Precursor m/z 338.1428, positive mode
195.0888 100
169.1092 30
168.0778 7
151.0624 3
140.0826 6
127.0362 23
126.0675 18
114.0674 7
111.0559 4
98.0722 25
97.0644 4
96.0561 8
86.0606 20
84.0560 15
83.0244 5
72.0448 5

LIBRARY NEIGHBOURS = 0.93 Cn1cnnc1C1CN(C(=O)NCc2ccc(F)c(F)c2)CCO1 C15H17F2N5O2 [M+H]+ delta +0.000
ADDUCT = [M+H]+
FORMULA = C15H17F2N5O2
FRAGMENTS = 195.0888 C8H11N4O2+, 127.0362 C7H5F2+, 98.0722 C4H8N3+, 86.0606 C4H8NO+, 84.0560 C3H6N3+
RDBE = 9
SMILES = Cn1cnnc1C1CN(C(=O)NCc2cc(F)ccc2F)CCO1
INSTRUMENT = Bruker timsTOF Pro 2
COLLISION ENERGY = 40 eV
CCS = 171.6
